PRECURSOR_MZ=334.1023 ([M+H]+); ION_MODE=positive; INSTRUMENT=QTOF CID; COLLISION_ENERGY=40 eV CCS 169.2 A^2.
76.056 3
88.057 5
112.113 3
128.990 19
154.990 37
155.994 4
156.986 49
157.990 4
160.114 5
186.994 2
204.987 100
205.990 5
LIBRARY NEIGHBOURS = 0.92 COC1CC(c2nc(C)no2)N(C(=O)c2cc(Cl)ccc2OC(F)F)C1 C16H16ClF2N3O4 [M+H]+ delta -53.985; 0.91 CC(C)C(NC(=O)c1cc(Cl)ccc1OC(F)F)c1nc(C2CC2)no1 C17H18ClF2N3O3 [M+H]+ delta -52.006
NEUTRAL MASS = 333.0943
CANDIDATE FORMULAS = C16H16FN3O2S (+0.9 ppm), C9H16FN9S2 (-1.2 ppm), C15H18ClF2NO3 (+2.1 ppm), C9H20ClN3O8 (+3.4 ppm), C13H17ClF5NO (+9.4 ppm); 71 CHNOPSFCl formulas within 10 ppm
FORMULA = C15H18ClF2NO3
PRECURSOR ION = C15H19ClF2NO3+
GROUPS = amide; benzene ring; aryl chloride
SMILES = CCC1CN(C(=O)c2cc(Cl)ccc2OC(F)F)CCCO1
